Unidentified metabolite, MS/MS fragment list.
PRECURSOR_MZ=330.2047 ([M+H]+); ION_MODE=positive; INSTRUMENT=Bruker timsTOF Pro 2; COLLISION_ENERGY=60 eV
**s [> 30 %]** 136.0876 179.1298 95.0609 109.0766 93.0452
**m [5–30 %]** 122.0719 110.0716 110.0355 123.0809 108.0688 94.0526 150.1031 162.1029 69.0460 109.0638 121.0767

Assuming [M+H]+, what neutral mass results? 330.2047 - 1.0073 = 329.1974 Da.
Against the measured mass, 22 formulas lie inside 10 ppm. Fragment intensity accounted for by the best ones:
C13H24FN7O2 -0.4 ppm, 96%
C14H28N5O2P -1.9 ppm, 94%
C16H23N7O +3.1 ppm, 94%
Tie-break: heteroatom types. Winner C16H23N7O (+3.1 ppm, RDBE 9); runner-up C13H24FN7O2 needs more element kinds.
Major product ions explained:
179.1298 C9H15N4+, loss of C7H9N3O
136.0876 C7H10N3+, loss of C9H14N4O
109.0766 C6H9N2+, loss of C10H15N5O
95.0609 C5H7N2+, loss of C11H17N5O
93.0452 C5H5N2+, loss of C11H19N5O
Suggested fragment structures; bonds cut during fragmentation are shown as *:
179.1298 *N1CCN(c2ccnc(C)n2)CC1
109.0766 *c1cnn(C(C)C)c1
95.0609 *c1ccnc(C)n1
93.0452 *c1ccnc(C)n1
Record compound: 4-(2-methylpyrimidin-4-yl)-N-[1-(propan-2-yl)-1H-pyrazol-4-yl]piperazine-1-carboxamide [C16H23N7O] Cc1nccc(N2CCN(C(=O)Nc3cnn(C(C)C)c3)CC2)n1
